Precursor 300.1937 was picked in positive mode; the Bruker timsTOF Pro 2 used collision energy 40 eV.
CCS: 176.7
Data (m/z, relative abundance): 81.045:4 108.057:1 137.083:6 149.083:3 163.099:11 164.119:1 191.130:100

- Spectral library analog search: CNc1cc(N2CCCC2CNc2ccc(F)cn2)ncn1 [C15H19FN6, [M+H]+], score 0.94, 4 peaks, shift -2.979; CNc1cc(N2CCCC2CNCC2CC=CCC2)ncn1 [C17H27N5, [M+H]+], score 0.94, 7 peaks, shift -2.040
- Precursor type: [M+H]+
- So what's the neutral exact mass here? 299.1858
- What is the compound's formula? C15H21N7
- Annotate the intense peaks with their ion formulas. 191.130 C10H15N4+, 163.099 C8H11N4+, 137.083 C6H9N4+, 81.045 C4H5N2+
- Name: N-methyl-6-(2-{[(2-methylpyrimidin-4-yl)amino]methyl}pyrrolidin-1-yl)pyrimidin-4-amine
- Propose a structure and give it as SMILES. CNc1cc(N2CCCC2CNc2ccnc(C)n2)ncn1
